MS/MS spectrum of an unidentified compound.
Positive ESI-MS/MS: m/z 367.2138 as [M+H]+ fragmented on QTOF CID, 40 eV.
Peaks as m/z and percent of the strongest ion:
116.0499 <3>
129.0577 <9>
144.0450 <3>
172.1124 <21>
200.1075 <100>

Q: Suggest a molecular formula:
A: C21H26N4O2
Q: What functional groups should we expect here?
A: amide, benzene ring, indole, piperidine
Q: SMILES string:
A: Cc1nc(C2CCCCN2C(=O)c2cccc3c2ccn3CC(C)C)no1
